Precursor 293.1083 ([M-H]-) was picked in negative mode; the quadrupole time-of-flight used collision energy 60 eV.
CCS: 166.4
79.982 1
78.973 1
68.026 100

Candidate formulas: C13H24ClO3P (+1.4 ppm), C13H18N4O2S (+1.8 ppm), C18H15FN2O (-4.3 ppm), C10H16F2N4O4 (+5.5 ppm); 32 CHNOPSFCl formulas within 10 ppm. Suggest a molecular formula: C13H18N4O2S. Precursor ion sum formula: C13H17N4O2S-. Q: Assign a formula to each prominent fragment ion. 68.026 C2H2N3-. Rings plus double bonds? 7. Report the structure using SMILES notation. Cc1ccc(S(=O)(=O)NC(C)Cn2cncn2)c(C)c1.
